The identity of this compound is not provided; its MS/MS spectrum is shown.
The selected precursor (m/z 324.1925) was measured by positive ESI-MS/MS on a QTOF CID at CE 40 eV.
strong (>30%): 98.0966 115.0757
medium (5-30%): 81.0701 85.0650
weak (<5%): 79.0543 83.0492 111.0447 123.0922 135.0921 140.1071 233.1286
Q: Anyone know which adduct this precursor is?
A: [M+H]+
Q: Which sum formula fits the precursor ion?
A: C16H26N3O4+
Q: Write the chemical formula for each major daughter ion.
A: 135.0921 C8H11N2+, 115.0757 C6H11O2+, 98.0966 C6H12N+, 85.0650 C5H9O+, 81.0701 C6H9+
Q: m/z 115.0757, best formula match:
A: C6H11O2+
Q: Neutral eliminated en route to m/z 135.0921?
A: C8H15NO4
Q: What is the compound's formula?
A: C16H25N3O4
Q: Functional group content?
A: amide, methoxy
Q: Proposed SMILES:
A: COC1(c2nc(C3(NC(C)=O)CCCCC3)no2)CCOCC1
